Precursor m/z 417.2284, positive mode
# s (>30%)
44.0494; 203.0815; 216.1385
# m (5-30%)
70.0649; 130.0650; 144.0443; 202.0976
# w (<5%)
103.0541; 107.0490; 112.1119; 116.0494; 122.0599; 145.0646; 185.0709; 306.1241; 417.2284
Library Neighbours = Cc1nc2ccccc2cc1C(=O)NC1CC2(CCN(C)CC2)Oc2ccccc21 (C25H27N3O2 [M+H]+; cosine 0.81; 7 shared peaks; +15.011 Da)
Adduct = [M+H]+
Neutral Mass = 416.2212
Formula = C25H28N4O2
Fragments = 306.1241 C18H16N3O2+, 216.1385 C14H18NO+, 202.0976 C11H12N3O+, 144.0443 C9H6NO+, 130.0650 C9H8N+, 122.0599 C7H8NO+, 70.0649 C4H8N+, 44.0494 C2H6N+
Smiles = Cc1[nH]c(-c2ccccc2)nc1C(=O)NC1CC2(CCN(C)CC2)Oc2ccccc21
Instrument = Orbitrap ID-X, MSn scans merged into one pseudo-MS2
Collision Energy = stepped or merged NCE 20/30/40/60
